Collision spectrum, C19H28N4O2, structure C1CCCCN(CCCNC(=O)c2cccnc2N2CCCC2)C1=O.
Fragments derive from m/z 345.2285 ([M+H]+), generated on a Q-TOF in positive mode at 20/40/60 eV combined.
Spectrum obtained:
<peaks>
  <Peak Mz="345.2292" i="749" ann="C19H29N4O2+"/>
  <Peak Mz="175.0873" i="999" ann="C10H11N2O+"/>
  <Peak Mz="157.0767" i="533" ann="C10H9N2+"/>
  <Peak Mz="156.0688" i="140" ann="C10H8N2+"/>
  <Peak Mz="147.0561" i="44" ann="C8H7N2O+"/>
  <Peak Mz="130.0659" i="113" ann="C9H8N+"/>
  <Peak Mz="128.0502" i="30" ann="C9H6N+"/>
  <Peak Mz="78.0342" i="22" ann="C5H4N+"/>
</peaks>
Ion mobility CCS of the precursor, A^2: 187.3
